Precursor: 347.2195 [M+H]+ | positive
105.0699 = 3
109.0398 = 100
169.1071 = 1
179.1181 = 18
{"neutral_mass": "346.2117", "formula": "C17H26N6O2", "smiles": "C1C(c2nc(=O)[nH][nH]2)CCCN1C(=O)c1cnn(C(CC)CC)c1C", "instrument": "Bruker timsTOF Pro 2", "collision_energy": "40 eV", "ccs": "187.8"}
